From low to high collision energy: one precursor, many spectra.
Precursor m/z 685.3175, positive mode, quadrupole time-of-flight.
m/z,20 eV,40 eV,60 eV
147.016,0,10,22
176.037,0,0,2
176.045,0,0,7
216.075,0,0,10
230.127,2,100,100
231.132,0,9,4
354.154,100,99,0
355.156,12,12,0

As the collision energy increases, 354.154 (C16H21N5NaO3+) gives way to 230.127 (C11H17N3NaO+) as the dominant ion.
Question: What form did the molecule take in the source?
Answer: [2M+Na]+
Question: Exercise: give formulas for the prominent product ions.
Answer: 354.154 C16H21N5NaO3+; 230.127 C11H17N3NaO+; 216.075 C9H11N3NaO2+; 147.016 C5H4N2NaO2+
Question: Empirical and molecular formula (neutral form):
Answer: C16H21N5O3
Question: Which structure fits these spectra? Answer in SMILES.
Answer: Cc1conc1NC(=O)N1CCC(Oc2cccnc2N(C)C)C1
